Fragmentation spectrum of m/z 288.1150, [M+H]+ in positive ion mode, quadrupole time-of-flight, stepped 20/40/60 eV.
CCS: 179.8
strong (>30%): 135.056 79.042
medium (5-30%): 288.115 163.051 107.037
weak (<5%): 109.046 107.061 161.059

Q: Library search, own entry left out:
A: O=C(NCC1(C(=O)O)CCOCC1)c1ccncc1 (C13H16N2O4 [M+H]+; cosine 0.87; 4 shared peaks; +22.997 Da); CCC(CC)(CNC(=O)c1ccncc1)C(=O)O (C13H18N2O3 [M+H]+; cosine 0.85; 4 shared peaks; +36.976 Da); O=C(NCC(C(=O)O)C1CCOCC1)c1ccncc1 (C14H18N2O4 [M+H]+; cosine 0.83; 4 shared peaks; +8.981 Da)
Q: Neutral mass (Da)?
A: 287.1070
Q: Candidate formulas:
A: C9H22ClN3O3S (+2.4 ppm), C15H14FN3O2 (+2.5 ppm), C15H17N3OS (-5.3 ppm), C10H15ClFN7 (+5.5 ppm), C11H20ClF2NO3 (-7.9 ppm); 29 CHNOPSFCl formulas within 10 ppm
Q: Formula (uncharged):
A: C15H14FN3O2
Q: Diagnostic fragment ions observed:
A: 109.046 = fluorobenzyl
Q: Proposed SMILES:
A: O=C(CNC(=O)c1ccncc1)NCc1cccc(F)c1
